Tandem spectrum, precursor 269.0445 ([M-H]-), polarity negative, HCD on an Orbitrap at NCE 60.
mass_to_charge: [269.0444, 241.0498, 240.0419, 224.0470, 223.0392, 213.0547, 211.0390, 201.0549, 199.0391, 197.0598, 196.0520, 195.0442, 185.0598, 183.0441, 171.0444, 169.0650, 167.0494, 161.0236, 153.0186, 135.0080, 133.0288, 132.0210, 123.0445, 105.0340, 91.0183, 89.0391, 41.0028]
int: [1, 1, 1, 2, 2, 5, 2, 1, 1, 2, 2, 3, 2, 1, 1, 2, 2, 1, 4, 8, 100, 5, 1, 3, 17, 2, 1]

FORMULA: C15H10O5
SMILES: c1cc(O)c(O)cc1C=C1Oc2cc(O)ccc2C1=O
NAME: Sulfuretin
REPORTED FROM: Toxicodendron vernicifluum, Dalbergia odorifera, Astragalus microcephalus, Dipteryx odorata, among others
